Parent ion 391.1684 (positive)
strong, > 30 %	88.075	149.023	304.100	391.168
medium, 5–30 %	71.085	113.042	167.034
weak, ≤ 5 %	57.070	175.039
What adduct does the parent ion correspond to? [M+H]+
Monoisotopic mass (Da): 390.1613
Which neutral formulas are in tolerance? C20H26N2O4S (-0.5 ppm), C15H29F2O7P (-2.0 ppm), C18H31O5PS (-4.8 ppm), C11H25F2N6O5P (+4.9 ppm); 63 CHNOPSFCl formulas within 5 ppm
Chemical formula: C20H26N2O4S
Fragment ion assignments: 304.100 C16H18NO3S+; 175.039 C10H7O3+; 113.042 C6H9S+; 88.075 C4H10NO+; 57.070 C4H9+
2D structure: COc1cccc2cc(C(=O)NCC3(N4CCOCC4)CCSCC3)oc12
Instrument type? Orbitrap ID-X
Collision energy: NCE 20%
